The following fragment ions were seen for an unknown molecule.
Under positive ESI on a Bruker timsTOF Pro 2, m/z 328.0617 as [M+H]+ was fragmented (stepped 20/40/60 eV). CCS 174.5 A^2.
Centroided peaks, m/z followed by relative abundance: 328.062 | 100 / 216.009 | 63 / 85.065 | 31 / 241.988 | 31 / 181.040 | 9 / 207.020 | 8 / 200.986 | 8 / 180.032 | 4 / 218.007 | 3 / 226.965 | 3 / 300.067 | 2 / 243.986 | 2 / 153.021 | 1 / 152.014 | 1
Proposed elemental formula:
C14H15Cl2N3O2
Detected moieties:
amide, benzene ring, imidazole, aryl chloride
Which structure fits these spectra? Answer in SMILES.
CC1CCOC1C(=O)Nc1nc2cc(Cl)c(Cl)cc2n1C
